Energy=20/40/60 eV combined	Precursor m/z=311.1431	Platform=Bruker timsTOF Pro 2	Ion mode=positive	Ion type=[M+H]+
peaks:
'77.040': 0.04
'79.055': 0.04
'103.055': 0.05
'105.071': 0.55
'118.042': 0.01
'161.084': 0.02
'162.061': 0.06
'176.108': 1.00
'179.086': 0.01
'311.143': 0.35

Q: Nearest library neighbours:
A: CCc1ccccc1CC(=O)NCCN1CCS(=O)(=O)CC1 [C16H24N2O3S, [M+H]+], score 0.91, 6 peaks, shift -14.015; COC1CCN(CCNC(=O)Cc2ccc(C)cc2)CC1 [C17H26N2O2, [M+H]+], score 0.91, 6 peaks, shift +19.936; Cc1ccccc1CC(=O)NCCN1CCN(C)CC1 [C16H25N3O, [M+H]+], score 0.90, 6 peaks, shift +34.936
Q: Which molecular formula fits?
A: C15H22N2O3S
Q: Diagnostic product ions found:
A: 77.040 = phenyl
Q: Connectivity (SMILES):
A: c1ccccc1C(C)C(=O)NCCN1CCS(=O)(=O)CC1
Q: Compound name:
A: N-[2-(1,1-dioxo-1lambda6-thiomorpholin-4-yl)ethyl]-2-phenylpropanamide
